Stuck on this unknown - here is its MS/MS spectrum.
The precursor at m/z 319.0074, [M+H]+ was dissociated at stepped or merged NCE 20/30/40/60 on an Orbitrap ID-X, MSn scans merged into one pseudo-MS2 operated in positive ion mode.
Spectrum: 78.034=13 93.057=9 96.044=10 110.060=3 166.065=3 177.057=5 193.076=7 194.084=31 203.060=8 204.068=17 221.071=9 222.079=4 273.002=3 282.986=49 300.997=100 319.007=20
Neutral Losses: H2O (water) to 300.997; H4O2 (two waters) to 282.986
Formula: C14H11BrN2O2
Smiles: O=C1Nc2ccc(Br)cc2C1(O)Cc1ccccn1
